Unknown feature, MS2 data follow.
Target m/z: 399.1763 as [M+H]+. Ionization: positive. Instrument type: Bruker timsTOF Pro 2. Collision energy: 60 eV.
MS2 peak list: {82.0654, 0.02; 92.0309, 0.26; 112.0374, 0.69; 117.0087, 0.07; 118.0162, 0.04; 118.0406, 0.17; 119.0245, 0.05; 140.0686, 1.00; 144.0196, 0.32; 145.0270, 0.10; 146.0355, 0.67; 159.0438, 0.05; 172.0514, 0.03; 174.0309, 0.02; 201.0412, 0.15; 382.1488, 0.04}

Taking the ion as [M+H]+, the neutral mass is 399.1763 - 1.0073 = 398.1690 Da.
10 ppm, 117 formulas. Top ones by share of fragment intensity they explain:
C18H25F2N4O2P +1.8 ppm, 100%
C19H30N2O3S2 -1.9 ppm, 100%
C17H24F2N6OS -2.5 ppm, 100%
C17H21F3N6O2 +3.1 ppm, 100%
No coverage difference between C17H21F3N6O2 and C19H30N2O3S2 was observed; formula = C17H21F3N6O2 (+3.1 ppm, RDBE 9).
Formulas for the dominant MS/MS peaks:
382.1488 C17H19F3N5O2+, loss of ammonia (H3N)
201.0412 C9H5N4O2+, loss of C8H17F3N2
144.0196 C7H2N3O+, loss of C10H20F3N3O
140.0686 C5H9F3N+, loss of C12H13N5O2
112.0374 C3H5F3N+, loss of C14H17N5O2
92.0309 C3H4F2N+, loss of C14H18FN5O2
Annotation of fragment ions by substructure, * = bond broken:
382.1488 *C(=O)c1cnn2c(C(=O)N3CCC(CN(CC)CC(F)(F)F)C3)ccnc12
140.0686 *CN(CC)CC(F)(F)F
Structure: n12ncc(C(N)=O)c1nccc2C(=O)N1CCC(CN(CC)CC(F)(F)F)C1 (C17H21F3N6O2).
